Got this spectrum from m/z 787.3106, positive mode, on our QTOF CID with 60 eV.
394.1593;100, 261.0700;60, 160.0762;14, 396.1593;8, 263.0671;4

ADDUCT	[2M+H]+
FORMULA	C22H23N3O2S
SMILES	Cc1c(C(=O)N2c3ccccc3CC2C)sc2nc3n(c(=O)c12)CCCCC3
